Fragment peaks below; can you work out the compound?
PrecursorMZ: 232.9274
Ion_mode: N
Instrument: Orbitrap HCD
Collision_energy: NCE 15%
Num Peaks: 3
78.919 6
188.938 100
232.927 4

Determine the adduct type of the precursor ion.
[M-H]-
Exact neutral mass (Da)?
233.9350
The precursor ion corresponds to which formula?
C7H6BrO2S-
Top-ranked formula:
C7H7BrO2S
Functional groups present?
carboxylic acid, thiophene, aryl bromide
Top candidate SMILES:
CCc1sc(C(=O)O)cc1Br
